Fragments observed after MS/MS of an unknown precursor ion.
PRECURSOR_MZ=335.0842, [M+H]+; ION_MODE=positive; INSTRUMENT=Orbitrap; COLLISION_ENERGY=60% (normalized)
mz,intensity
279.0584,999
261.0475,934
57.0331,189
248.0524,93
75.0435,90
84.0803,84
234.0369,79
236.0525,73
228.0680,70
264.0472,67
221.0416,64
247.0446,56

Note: [M+H]+ assumed; M = 335.0842 - 1.0073 = 334.0769 Da.
Formula: C19H14N2O2S, -2.0 ppm, RDBE 14 (one of 49 candidates at 5 ppm).
Top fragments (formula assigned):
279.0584 C16H11N2OS+, loss of C3H4O
261.0475 C16H9N2S+, loss of C3H6O2
248.0524 C16H10NS+, loss of C3H5NO2
236.0525 C15H10NS+, loss of C4H5NO2
234.0369 C15H8NS+, loss of C4H7NO2
75.0435 C3H7O2+, loss of C16H8N2S
57.0331 C3H5O+, loss of C16H10N2OS
Explained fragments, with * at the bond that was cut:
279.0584 *Oc1nc(-c2ccccc2)cc(-c2cccs2)c1C#N
261.0475 *c1nc(-c2ccccc2)cc(-c2cccs2)c1C#N
236.0525 *c1nc(-c2ccccc2)cc(-c2cccs2)c1*
234.0369 *c1nc(-c2ccccc2)cc(-c2cccs2)c1*
The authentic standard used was 2-(2-oxopropoxy)-6-phenyl-4-(2-thienyl)nicotinonitrile, C19H14N2O2S, SMILES CC(=O)COc1nc(-c2ccccc2)cc(-c2cccs2)c1C#N.
